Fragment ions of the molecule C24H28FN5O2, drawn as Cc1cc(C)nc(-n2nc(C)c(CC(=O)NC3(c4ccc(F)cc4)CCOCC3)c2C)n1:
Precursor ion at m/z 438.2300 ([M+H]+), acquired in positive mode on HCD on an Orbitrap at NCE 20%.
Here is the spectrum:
260.1508 999
438.2300 443
163.1230 149
179.0869 121
